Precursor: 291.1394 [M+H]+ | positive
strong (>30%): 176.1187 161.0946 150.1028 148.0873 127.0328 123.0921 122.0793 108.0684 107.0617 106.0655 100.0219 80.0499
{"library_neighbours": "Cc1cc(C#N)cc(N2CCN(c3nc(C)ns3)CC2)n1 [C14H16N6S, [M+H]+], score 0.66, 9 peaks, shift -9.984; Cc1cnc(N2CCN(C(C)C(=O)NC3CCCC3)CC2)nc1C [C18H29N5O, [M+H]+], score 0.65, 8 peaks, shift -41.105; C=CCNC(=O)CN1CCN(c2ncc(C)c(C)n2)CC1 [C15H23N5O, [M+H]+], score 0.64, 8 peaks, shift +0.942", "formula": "C13H18N6S", "fragments": "176.1187 C10H14N3+, 161.0946 C9H11N3+, 108.0684 C6H8N2+", "groups": "piperazine, pyrimidine", "smiles": "n1cnc(N2CCN(c3nc(C)ns3)CC2)cc1CC", "instrument": "Bruker timsTOF Pro 2", "collision_energy": "60 eV", "ccs": "171.9"}
